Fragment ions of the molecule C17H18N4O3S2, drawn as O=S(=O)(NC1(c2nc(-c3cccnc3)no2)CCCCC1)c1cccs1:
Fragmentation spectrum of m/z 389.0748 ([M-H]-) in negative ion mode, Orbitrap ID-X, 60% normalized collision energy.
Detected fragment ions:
41.9983	1.000
61.9882	0.197
63.9623	0.181 "O2S-"
